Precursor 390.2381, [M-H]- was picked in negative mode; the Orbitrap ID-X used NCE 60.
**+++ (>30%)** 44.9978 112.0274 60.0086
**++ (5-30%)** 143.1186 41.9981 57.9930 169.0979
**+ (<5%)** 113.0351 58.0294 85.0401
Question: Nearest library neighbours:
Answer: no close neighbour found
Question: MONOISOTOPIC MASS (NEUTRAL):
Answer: 391.2471
Question: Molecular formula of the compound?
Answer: C21H33N3O4
Question: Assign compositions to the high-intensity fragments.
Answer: 169.0979 C8H13N2O2-, 143.1186 C7H15N2O-, 112.0274 C4H4N2O2-, 60.0086 CH2NO2-, 57.9930 CNO2-, 44.9978 CHO2-, 41.9981 CNO-
Question: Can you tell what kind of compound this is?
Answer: Peptidomimetics / Hybrid peptides
Question: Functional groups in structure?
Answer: amide, benzene ring
Question: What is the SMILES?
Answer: CNC(=O)C(NC(=O)C(CCCc1ccccc1)C(C)N(O)C=O)C(C)(C)C
